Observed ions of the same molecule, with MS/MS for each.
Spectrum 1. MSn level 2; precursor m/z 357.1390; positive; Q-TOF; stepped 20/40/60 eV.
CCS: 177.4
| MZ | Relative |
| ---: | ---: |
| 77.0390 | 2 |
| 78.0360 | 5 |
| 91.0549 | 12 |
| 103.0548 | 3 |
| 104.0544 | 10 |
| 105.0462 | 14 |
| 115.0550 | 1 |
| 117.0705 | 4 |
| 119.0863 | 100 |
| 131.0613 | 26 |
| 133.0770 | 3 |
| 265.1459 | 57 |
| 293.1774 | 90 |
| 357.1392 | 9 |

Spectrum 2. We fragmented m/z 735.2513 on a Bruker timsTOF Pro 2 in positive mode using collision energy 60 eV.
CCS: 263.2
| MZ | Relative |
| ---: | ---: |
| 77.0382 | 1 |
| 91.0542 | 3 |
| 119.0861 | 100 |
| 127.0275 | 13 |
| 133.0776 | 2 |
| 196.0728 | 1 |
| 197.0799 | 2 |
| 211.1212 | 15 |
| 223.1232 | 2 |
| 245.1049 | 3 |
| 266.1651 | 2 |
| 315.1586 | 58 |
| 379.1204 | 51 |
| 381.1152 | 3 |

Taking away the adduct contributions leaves 356.1317 from 357.1390 as [M+H]+, 356.1310 from 735.2513 as [2M+Na]+.
Molecular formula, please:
C18H20N4O2S
Fragment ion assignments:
from the [2M+Na]+ precursor, 119.0861 C9H11+
Any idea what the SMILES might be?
CCn1c(-c2ccccn2)nnc1S(=O)(=O)Cc1cc(C)cc(C)c1
Which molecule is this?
2-{5-[(3,5-dimethylphenyl)methanesulfonyl]-4-ethyl-4H-1,2,4-triazol-3-yl}pyridine
